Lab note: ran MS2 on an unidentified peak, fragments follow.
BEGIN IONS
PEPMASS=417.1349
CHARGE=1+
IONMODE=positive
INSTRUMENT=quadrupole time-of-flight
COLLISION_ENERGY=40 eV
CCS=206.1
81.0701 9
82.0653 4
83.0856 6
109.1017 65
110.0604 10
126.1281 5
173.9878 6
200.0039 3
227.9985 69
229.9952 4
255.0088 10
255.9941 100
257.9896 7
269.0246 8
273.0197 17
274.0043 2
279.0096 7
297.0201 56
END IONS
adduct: [M+H]+
formula: C19H26Cl2N2O4
smiles: CC(C)(C)C(O)CC(CO)NC(=O)C1CCN(c2ccc(Cl)c(Cl)c2)C1=O
